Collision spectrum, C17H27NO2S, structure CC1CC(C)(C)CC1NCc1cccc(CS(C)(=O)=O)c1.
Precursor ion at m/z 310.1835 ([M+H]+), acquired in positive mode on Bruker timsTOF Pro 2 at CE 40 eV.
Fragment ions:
78.047 <0.047>
103.055 <0.061>
104.063 <0.743>
119.050 <0.230>
183.048 <1.000>
Ion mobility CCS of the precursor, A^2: 174.1
